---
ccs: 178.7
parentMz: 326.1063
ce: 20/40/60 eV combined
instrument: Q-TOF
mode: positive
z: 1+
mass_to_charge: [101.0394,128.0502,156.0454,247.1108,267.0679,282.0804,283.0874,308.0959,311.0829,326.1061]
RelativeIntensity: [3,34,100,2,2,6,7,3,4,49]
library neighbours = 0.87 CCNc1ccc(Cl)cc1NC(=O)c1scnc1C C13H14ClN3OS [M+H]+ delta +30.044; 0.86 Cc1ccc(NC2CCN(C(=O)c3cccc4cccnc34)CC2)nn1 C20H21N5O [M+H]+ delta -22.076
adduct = [M+H]+
candidate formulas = C8H16F5N5OS (-1.7 ppm), C18H16ClN3O (+2.6 ppm), C10H19F4NO4S (+5.9 ppm), C12H23NO5S2 (-8.4 ppm), C11H21ClN3O4P (+9.9 ppm); 58 CHNOPSFCl formulas within 10 ppm
formula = C18H16ClN3O
fragments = 282.0804 C16H13ClN3+; 156.0454 C10H6NO+; 128.0502 C9H6N+
smiles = CN(C)c1cc(NC(=O)c2cccc3cccnc23)ccc1Cl
